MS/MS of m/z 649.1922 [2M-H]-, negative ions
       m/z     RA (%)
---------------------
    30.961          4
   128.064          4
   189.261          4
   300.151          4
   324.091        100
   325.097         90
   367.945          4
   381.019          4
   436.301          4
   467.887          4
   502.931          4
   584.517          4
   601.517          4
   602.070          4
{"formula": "C15H19NO5S", "rdbe": "7", "name": "7-[3-(methoxymethyl)benzenesulfonyl]-7-azabicyclo[2.2.1]heptane-2-carboxylic acid", "smiles": "c1(S(=O)(=O)N2C3CCC2C(C(=O)O)C3)cccc(COC)c1", "instrument": "Bruker timsTOF Pro 2", "collision_energy": "stepped 20/40/60 eV", "ccs": "231.2"}
